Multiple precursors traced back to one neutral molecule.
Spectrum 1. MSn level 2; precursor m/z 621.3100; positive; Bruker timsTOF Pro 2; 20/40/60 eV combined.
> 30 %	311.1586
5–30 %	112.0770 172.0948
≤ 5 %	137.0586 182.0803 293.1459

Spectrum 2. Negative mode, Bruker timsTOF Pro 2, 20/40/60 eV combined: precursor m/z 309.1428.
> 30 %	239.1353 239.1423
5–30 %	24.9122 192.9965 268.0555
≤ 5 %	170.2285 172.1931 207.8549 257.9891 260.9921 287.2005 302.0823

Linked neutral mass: 310.1514 from 621.3100 as [2M+H]+; 310.1501 from 309.1428 as [M-H]-
1. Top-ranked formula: C13H21F3N2O3
2. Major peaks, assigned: from the [M-H]- precursor, 239.1423 C12H19N2O3-, 239.1353 C13H17F2N2-
3. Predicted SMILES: CC(C)C(NC(=O)C1CCCCC(=O)N1)C(O)C(F)(F)F
4. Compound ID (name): 7-oxo-N-[(2S,3S)-1,1,1-trifluoro-2-hydroxy-4-methylpentan-3-yl]azepane-2-carboxamide
